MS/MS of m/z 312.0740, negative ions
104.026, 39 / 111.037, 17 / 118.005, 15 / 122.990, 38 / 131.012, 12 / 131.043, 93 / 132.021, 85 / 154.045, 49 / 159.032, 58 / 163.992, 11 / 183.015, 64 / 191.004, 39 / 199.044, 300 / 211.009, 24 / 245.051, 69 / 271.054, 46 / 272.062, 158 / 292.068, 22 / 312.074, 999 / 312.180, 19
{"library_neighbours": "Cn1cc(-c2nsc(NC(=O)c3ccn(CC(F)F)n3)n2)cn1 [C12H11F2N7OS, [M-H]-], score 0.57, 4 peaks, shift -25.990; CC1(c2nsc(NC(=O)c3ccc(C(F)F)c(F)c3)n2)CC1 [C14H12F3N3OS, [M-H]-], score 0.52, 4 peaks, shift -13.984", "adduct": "[M-H]-", "candidate_formulas": "C12H13F2N5OS (+1.2 ppm), C10H19NO8S (-5.9 ppm), C12H10F3N5O2 (+8.4 ppm); 50 CHNOPSFCl formulas within 10 ppm", "formula": "C12H13F2N5OS", "precursor_ion": "C12H12F2N5OS-", "fragments": "272.062 C12H10N5OS-; 132.021 C6H2N3O-; 131.043 C5H5F2N2-", "groups": "amide; pyrazole", "smiles": "Cn1ncc(C(=O)Nc2nc(C3(C)CC3)ns2)c1C(F)F", "instrument": "Bruker timsTOF Pro 2", "collision_energy": "20/40/60 eV combined", "ccs": "171.6"}
